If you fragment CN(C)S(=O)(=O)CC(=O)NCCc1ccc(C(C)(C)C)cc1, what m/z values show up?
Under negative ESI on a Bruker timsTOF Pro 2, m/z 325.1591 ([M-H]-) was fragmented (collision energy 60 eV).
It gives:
strong (>30%): 78.9868 [CH3O2S-]
medium (5-30%): 63.9623 [O2S-] 76.9712 [CHO2S-] 147.1158
weak (<5%): 79.9578 [O3S-] 183.0107 202.1254 [C13H16NO-] 232.1310
Collision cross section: 187.6
